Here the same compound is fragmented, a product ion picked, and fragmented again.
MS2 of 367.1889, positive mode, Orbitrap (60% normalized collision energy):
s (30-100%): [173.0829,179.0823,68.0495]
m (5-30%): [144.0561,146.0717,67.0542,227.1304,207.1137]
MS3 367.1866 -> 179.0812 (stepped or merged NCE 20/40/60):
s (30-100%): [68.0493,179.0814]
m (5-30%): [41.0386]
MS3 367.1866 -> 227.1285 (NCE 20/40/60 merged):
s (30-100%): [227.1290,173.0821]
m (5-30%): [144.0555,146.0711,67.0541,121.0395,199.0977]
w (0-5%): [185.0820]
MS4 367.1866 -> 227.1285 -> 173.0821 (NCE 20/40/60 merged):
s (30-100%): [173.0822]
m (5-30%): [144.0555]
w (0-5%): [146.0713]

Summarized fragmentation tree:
C19H23N6O2+ -(C10H12N4)-> C9H11N2O2+
C19H23N6O2+ -(C6H8N2O2)-> C13H15N4+ -(C4H6)-> C9H9N4+
1. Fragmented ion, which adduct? [M+H]+
2. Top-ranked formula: C19H22N6O2
3. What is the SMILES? Cc1nc(N2CCC(N3CC(=O)N(C4CC4)C3=O)CC2)c2ccncc2n1
